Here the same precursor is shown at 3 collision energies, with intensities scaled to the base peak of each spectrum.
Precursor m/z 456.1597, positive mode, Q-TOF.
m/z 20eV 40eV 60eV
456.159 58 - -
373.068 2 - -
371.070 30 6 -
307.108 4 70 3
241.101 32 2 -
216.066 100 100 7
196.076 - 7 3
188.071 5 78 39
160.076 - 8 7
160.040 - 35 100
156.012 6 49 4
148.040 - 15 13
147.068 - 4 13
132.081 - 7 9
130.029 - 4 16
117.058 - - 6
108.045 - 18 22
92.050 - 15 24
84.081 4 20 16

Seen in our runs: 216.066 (C12H10NO3+) tops the low-energy scan, 160.040 (C9H6NO2+) tops the high-energy scan.
adduct: [M+H]+
fragments: 371.070 C18H15N2O5S+, 307.108 C18H15N2O3+, 216.066 C12H10NO3+, 188.071 C11H10NO2+, 160.040 C9H6NO2+, 156.012 C6H6NO2S+, 148.040 C8H6NO2+, 147.068 C9H9NO+
formula: C23H25N3O5S
smiles: O=C(CCCN1C(=O)c2ccccc2C1=O)Nc1ccc(S(=O)(=O)N2CCCCC2)cc1
